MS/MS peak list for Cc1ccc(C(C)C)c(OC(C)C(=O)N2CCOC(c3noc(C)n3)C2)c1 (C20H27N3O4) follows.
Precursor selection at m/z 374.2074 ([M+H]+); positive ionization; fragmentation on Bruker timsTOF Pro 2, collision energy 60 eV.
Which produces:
149.0963 13 C10H13O+
128.0822 18 C5H10N3O+
121.0653 62
112.0760 13 C6H10NO+
105.0704 100 C8H9+
96.0561 20 C4H6N3+
91.0549 39 C7H7+
86.0605 22 C4H8NO+
